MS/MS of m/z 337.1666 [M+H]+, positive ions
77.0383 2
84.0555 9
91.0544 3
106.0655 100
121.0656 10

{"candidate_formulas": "C11H22ClFN8O (+1.2 ppm), C19H20N4O2 (+2.1 ppm), C19H28OS2 (+3.5 ppm), C15H26ClFN2O3 (-6.8 ppm); 44 CHNOPSFCl formulas within 10 ppm", "formula": "C19H20N4O2", "fragments": "121.0656 C8H9O+; 106.0655 C7H8N+; 84.0555 C3H6N3+", "smiles": "COc1ccccc1CC(=O)Nc1ccn(CCc2ccncc2)n1", "instrument": "Bruker timsTOF Pro 2", "collision_energy": "40 eV", "ccs": "169.0"}
